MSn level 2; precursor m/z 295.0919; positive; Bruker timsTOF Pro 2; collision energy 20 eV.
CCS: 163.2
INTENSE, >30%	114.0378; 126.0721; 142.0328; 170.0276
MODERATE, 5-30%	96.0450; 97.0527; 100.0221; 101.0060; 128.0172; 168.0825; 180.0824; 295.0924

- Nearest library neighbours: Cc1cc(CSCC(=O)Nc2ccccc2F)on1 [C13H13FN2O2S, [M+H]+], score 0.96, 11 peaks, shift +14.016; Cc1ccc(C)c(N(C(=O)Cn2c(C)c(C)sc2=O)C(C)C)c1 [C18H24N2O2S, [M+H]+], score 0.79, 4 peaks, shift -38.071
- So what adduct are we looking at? [M+H]+
- Candidate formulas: C22H11F (+0.5 ppm), C14H15FN2O2S (+2.7 ppm), C11H14ClF3N4 (-4.4 ppm), C11H19O7P (-7.5 ppm); 49 CHNOPSFCl formulas within 10 ppm
- What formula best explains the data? C14H15FN2O2S
- How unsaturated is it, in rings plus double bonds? 8
- functional_groups: amide, thioether, benzene ring, aryl fluoride
- SMILES: Cc1cc(CSCC(=O)Nc2ccc(C)c(F)c2)on1
- Name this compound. N-(3-fluoro-4-methylphenyl)-2-{[(3-methyl-1,2-oxazol-5-yl)methyl]sulfanyl}acetamide
